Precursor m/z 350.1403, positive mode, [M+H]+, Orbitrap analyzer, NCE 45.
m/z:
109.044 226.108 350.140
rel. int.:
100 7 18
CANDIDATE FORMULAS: C9H22F2N5O5P (+1.0 ppm), C14H16F5N5 (+1.3 ppm), C14H25ClN3O3P (+2.3 ppm), C19H16FN5O (-2.5 ppm), C13H24ClN5O2S (-2.6 ppm); 31 CHNOPSFCl formulas within 5 ppm
FORMULA: C19H16FN5O
FRAGMENTS: 226.108 C12H12N5+, 109.044 C7H6F+
RDBE: 14
GROUPS: lactam; benzene ring; pyrimidine; aryl fluoride
SMILES: Cc1nc(-c2cnccn2)nc2c1CCC(=O)N2Cc1ccccc1F
NAME: 8-[(2-FLUOROPHENYL)METHYL]-4-METHYL-2-(PYRAZIN-2-YL)-5H,6H,7H,8H-PYRIDO[2,3-D]PYRIMIDIN-7-ONE
